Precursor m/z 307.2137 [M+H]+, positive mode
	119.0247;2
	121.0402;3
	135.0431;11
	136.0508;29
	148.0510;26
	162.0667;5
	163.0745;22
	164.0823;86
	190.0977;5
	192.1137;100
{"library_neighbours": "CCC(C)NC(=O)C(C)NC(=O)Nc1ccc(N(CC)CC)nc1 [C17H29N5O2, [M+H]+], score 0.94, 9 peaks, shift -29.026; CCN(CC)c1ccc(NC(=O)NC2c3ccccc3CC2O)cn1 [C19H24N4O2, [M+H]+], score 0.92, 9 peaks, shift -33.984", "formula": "C16H26N4O2", "smiles": "CCN(CC)c1ccc(NC(=O)N2CC(C)OC(C)C2)cn1", "instrument": "Bruker timsTOF Pro 2", "collision_energy": "40 eV", "ccs": "184.3"}
